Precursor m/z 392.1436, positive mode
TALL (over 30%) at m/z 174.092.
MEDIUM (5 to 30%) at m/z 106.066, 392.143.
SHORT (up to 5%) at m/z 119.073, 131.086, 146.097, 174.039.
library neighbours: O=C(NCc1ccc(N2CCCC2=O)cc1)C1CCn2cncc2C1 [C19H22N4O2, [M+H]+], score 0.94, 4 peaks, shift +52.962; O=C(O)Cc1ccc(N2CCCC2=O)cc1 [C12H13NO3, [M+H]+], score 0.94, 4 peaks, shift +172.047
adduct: [M+H]+
neutral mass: 391.1354
formula: C22H21N3O2S
rdbe: 14
smiles: O=C(Cc1csc(-c2ccccc2)n1)NCc1ccc(N2CCCC2=O)cc1
instrument: Bruker timsTOF Pro 2
collision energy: stepped 20/40/60 eV
ccs: 191.4
